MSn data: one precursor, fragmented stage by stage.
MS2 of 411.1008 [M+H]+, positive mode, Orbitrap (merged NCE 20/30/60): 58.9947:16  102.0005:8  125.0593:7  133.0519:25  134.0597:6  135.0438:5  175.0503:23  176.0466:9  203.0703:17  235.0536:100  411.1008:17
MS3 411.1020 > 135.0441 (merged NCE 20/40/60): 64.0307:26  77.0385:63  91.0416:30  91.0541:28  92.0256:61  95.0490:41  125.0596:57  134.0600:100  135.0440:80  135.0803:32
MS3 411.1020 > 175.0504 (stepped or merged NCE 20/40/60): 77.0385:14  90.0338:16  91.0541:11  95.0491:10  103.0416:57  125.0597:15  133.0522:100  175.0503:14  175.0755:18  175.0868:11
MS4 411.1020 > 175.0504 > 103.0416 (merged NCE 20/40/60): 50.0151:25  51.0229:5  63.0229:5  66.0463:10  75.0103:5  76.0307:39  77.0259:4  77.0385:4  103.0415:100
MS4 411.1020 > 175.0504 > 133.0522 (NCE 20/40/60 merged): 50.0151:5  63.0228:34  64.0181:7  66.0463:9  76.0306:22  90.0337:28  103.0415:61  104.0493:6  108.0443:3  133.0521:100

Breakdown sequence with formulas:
C21H19N2O5S+ -(C13H12N2O3S)-> C8H7O2+
C21H19N2O5S+ -(C12H12O3S)-> C9H7N2O2+ -(CNO)-> C8H7NO+
Elemental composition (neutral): C21H18N2O5S
What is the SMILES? COc1cccc(-c2nnc(SCCOc3ccc4c(C)cc(=O)oc4c3)o2)c1
